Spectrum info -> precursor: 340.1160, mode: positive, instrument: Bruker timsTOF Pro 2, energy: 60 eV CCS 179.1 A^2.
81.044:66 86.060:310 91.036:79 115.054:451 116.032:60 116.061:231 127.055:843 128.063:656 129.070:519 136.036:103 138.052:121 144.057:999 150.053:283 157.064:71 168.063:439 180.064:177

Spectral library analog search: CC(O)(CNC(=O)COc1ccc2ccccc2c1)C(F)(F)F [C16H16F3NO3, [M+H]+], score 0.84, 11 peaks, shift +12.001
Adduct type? [M+H]+
Molecule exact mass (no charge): 339.1082
Which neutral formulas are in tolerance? C12H22FN3O3S2 (+0.2 ppm), C13H26NO3PS2 (-1.3 ppm), C17H16F3NO3 (+1.5 ppm), C11H21ClF3NO5 (+7.9 ppm), C15H15F6NO (+8.7 ppm); 71 CHNOPSFCl formulas within 10 ppm
What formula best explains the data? C17H16F3NO3
Which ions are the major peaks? 144.057 C10H8O+, 129.070 C10H9+, 128.063 C10H8+, 127.055 C10H7+, 115.054 C9H7+
What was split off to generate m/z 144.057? C7H9F3NO2
Enter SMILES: O=C(COc1ccc2ccccc2c1)N1CCC(O)(C(F)(F)F)C1
